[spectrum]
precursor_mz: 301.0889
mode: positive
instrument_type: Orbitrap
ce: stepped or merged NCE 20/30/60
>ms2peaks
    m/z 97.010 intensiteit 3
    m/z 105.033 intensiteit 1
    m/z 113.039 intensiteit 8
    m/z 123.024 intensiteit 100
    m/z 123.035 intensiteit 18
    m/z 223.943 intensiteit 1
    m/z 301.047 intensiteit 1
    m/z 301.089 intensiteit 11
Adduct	[M+H]+
Formula	C15H10F2N4O
Fragments	123.024 C7H4FO+
Smiles	c1cc(C(=O)n2nc(-c3ccc(F)cc3)nc2N)ccc1F
